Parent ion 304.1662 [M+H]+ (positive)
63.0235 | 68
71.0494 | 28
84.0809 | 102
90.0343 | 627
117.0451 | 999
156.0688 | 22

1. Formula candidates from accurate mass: C16H21N3O3 (+2.1 ppm), C10H23F2N3O5 (-5.5 ppm), C10H22N7O2P (+5.5 ppm), C14H18FN7 (-6.1 ppm); 20 CHNOPSFCl formulas within 10 ppm
2. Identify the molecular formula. C16H21N3O3
3. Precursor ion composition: C16H22N3O3+
4. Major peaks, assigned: 117.0451 C7H5N2+, 90.0343 C6H4N+, 84.0809 C5H10N+
5. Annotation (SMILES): COCC1CN(C(=O)c2ccc(C#N)c(C)n2)CC(C)(C)O1
6. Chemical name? 6-[6-(methoxymethyl)-2,2-dimethylmorpholine-4-carbonyl]-2-methylpyridine-3-carbonitrile
7. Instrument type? Bruker timsTOF Pro 2
8. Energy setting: 60 eV
9. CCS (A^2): 173.9
